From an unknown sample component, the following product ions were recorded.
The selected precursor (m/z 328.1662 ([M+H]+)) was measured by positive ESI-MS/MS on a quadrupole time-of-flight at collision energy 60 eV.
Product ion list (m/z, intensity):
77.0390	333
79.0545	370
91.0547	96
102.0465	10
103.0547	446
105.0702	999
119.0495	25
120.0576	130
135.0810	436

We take [M+H]+, so the intact neutral weighs 328.1662 - 1.0073 = 327.1589 Da.
10 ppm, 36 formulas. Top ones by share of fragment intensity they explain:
C11H21N9OS -0.2 ppm, 100%
C15H22FN3O4 -1.6 ppm, 100%
C18H21N3O3 +1.9 ppm, 100%
C16H23F2N3S +2.6 ppm, 100%
Candidate C18H21N3O3 preferred (+1.9 ppm, RDBE 10); candidates such as C11H21N9OS achieve the same coverage only with more heteroatom kinds.
Annotated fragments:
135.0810 C9H11O+, loss of C9H11N3O2
105.0702 C8H9+, loss of C10H13N3O3
103.0547 C8H7+, loss of C10H15N3O3
79.0545 C6H7+, loss of C12H15N3O3
77.0390 C6H5+, loss of C12H17N3O3; phenyl
Substructure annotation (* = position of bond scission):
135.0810 *C(C)c1ccccc1OC
105.0702 *c1ccccc1C(*)C
103.0547 *c1ccccc1C(*)C
79.0545 *c1ccccc1*
The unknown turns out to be 5-[2-(2-methoxyphenyl)propyl]-3-(2-propyl-1,3-oxazol-4-yl)-1,2,4-oxadiazole; its formula is C18H21N3O3 and its SMILES is CCCc1nc(-c2noc(CC(C)c3ccccc3OC)n2)co1.
Chiral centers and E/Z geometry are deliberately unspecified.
